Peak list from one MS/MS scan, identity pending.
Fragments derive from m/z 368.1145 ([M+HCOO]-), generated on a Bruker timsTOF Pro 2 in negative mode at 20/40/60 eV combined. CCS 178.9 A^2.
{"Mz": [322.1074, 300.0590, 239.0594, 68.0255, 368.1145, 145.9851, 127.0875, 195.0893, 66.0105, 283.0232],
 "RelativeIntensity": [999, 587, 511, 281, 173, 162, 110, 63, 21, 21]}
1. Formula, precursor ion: C15H19ClN5O4-
2. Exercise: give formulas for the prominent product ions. 322.1074 C14H17ClN5O2-; 239.0594 C11H12ClN2O2-; 195.0893 C8H11N4O2-; 68.0255 C2H2N3-
3. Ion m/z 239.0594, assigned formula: C11H12ClN2O2-
4. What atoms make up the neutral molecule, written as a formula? C14H18ClN5O2
5. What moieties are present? amide, alcohol, piperidine, aryl chloride
6. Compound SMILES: Cn1cc(Cl)cc1C(=O)N1CCCC(O)(Cn2ccnn2)C1
